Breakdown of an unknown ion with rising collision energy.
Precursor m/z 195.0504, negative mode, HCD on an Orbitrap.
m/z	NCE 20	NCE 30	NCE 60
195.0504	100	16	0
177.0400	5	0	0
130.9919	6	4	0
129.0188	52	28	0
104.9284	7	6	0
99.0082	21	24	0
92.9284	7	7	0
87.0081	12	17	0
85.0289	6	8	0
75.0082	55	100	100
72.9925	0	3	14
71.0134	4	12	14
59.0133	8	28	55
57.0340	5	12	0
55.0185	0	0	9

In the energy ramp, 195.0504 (C6H11O7-) starts as the base peak and 75.0082 (C2H3O3-) ends as it.
adduct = [M-H]-
fragments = 129.0188 C5H5O4-, 99.0082 C4H3O3-, 87.0081 C3H3O3-, 75.0082 C2H3O3-, 72.9925 C2HO3-, 71.0134 C3H3O2-, 59.0133 C2H3O2-, 57.0340 C3H5O-
formula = C6H12O7
np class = Carbohydrates; Saccharides; Monosaccharides
name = gluconic acid
smiles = O=C(O)C(O)C(O)C(O)C(O)CO
reported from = Escherichia coli, Arabidopsis thaliana, Vicia faba, Penicillium expansum and 4 more
